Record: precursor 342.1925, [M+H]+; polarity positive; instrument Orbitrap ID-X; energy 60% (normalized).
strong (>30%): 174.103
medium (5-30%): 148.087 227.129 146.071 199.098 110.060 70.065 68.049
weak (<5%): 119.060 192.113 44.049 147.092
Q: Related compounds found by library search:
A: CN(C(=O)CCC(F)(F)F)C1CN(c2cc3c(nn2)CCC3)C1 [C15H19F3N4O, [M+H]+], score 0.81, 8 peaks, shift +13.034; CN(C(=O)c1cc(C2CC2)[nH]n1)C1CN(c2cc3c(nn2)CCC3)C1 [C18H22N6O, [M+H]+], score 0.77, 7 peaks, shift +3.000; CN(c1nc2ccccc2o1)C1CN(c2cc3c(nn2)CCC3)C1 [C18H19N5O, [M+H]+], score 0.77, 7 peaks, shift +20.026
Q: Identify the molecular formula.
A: C18H23N5O2
Q: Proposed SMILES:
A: O=C(Cc1c(C)noc1C)N(C)C1CN(c2cc3c(nn2)CCC3)C1
